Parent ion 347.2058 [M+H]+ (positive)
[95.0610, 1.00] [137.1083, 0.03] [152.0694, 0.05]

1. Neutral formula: C16H25F3N4O
2. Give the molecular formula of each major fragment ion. 152.0694 C6H9F3N+
3. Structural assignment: CC(=O)N1CC(NCc2cn(C(C)C)nc2C)CCC1C(F)(F)F
4. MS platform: Bruker timsTOF Pro 2
5. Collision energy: 60 eV
6. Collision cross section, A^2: 176.3
